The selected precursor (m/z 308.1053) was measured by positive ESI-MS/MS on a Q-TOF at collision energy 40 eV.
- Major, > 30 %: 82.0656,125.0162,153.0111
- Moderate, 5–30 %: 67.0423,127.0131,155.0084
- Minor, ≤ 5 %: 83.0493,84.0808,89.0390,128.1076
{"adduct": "[M+H-H2O]+", "formula": "C16H20ClNO4", "fragments": "153.0111 C8H6ClO+, 125.0162 C7H6Cl+, 84.0808 C5H10N+, 82.0656 C5H8N+, 67.0423 C4H5N+", "diagnostic_ions": "125.0162 = chlorobenzyl", "smiles": "C(=O)(NCC1(O)CC(OCC)C1)C1COc2ccc(Cl)cc21", "name": "5-chloro-N-[(3-ethoxy-1-hydroxycyclobutyl)methyl]-2,3-dihydro-1-benzofuran-3-carboxamide"}
